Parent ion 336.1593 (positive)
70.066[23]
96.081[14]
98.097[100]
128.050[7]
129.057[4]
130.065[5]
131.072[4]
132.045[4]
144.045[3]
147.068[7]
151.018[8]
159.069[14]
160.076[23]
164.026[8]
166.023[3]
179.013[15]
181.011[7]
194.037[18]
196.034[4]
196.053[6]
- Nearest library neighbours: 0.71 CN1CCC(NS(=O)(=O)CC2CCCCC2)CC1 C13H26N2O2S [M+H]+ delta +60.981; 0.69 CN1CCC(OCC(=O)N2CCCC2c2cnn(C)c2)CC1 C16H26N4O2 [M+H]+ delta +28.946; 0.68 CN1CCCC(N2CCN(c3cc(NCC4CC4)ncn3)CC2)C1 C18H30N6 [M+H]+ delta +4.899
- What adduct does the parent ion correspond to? [M+H]+
- Predicted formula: C16H22ClN5O
- Tentative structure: COc1ccc(Cl)c(-n2cc(CNC3CCN(C)CC3)nn2)c1
- MS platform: Bruker timsTOF Pro 2
- CE: 40 eV
- Collision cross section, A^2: 179.2
